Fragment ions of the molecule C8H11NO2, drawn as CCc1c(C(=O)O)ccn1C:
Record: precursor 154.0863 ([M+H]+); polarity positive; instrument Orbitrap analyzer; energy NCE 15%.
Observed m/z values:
67.0539; 4.7
82.0648; 34.4
83.0852; 6.5
84.0804; 17.8
110.0961; 100.0
126.0910; 72.7
154.0860; 63.4
